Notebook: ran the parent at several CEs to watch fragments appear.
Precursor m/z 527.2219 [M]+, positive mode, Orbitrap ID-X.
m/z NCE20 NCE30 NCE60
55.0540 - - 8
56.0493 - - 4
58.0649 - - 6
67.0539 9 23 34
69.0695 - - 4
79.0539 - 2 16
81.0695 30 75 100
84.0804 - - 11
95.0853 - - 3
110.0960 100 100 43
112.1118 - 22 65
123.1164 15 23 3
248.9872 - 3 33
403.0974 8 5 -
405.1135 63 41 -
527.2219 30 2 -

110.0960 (C7H12N+) is most intense at low collision energy but is overtaken by 81.0695 (C6H9+) at high collision energy.
1. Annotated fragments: 405.1135 C21H23Cl2N2O2+, 248.9872 C13H7Cl2O+, 123.1164 C9H15+, 112.1118 C7H14N+, 110.0960 C7H12N+, 84.0804 C5H10N+, 81.0695 C6H9+, 79.0539 C6H7+
2. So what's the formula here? C30H37Cl2N2O2+
3. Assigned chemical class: 1-benzopyrans
4. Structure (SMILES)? CC[N+]1(CC2=CCCCCCC2)CCC(NC(=O)C2c3cc(Cl)ccc3Oc3ccc(Cl)cc32)CC1
